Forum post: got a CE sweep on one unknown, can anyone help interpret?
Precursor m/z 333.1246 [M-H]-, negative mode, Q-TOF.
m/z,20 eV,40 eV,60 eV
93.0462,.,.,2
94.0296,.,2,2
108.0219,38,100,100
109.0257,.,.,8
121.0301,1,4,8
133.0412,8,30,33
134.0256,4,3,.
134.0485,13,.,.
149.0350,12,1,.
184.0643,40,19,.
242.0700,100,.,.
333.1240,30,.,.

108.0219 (C6H4O2-) becomes the base peak at high energy, while 242.0700 (C13H10N2O3-) holds that role at low energy.
{"fragments": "242.0700 C13H10N2O3-; 149.0350 C7H5N2O2-; 134.0485 C7H6N2O-; 133.0412 C7H5N2O-; 108.0219 C6H4O2-", "formula": "C20H18N2O3", "smiles": "O=C(COc1ccc(OCc2ccccc2)cc1)Nc1cccnc1"}
